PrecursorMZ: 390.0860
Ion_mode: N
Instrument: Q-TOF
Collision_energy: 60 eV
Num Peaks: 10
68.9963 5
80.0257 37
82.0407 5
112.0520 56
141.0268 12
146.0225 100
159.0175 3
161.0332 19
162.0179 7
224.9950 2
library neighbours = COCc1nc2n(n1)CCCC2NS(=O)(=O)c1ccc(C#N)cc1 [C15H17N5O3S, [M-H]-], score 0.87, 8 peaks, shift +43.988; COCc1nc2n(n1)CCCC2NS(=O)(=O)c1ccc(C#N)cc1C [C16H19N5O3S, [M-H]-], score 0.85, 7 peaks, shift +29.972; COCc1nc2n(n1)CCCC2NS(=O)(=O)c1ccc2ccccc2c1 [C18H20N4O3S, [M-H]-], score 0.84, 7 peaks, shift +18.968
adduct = [M-H]-
formula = C14H16F3N5O3S
precursor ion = C14H15F3N5O3S-
fragments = 146.0225 C6H3F3N-, 112.0520 C4H6N3O-, 80.0257 C3H2N3-
groups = methoxy, sulfonamide, pyridine, trifluoromethyl
smiles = N(C1CCCn2nc(COC)nc21)S(=O)(=O)c1ccc(C(F)(F)F)nc1
